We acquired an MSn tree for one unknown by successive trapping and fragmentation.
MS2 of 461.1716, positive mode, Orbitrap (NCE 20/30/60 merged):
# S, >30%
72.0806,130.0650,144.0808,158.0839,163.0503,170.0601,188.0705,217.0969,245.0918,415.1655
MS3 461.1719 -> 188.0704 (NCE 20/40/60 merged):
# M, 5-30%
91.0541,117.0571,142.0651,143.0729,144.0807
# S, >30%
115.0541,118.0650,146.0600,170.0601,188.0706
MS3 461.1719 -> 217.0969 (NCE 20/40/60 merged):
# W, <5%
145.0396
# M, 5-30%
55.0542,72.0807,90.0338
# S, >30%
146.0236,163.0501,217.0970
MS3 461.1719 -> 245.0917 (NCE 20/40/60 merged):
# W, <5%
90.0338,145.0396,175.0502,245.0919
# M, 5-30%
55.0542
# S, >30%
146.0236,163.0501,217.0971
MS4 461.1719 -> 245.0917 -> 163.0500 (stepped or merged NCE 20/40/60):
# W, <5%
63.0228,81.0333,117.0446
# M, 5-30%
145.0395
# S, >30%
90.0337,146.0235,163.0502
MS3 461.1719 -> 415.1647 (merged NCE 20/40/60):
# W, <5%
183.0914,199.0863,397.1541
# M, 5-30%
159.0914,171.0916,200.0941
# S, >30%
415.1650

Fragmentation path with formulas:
C26H25N2O6+ -(C15H15NO4)-> C11H10NO2+
C26H25N2O6+ -(C14H12O4)-> C12H13N2O2+
C26H25N2O6+ -(C13H12O3)-> C13H13N2O3+
C26H25N2O6+ -(CH2O2)-> C25H23N2O4+
adduct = [M+H]+
formula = C26H24N2O6
class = Carboxylic acids and derivatives
smiles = O=C(COc1ccc2c3c(c(=O)oc2c1)CCCC3)NC(Cc1c[nH]c2ccccc12)C(=O)O
